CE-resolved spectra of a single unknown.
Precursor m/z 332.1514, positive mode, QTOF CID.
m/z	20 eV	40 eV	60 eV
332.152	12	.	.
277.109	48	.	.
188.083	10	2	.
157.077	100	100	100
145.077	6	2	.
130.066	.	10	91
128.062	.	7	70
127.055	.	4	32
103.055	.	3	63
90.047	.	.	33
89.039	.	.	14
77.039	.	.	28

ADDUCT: [M+H]+
FRAGMENTS: 277.109 C16H13N4O+, 157.077 C10H9N2+, 90.047 C7H6+, 89.039 C7H5+, 77.039 C6H5+
FORMULA: C19H17N5O
SMILES: C#CCNC(=O)c1ccc(NCc2ccc(-n3cccn3)cc2)nc1
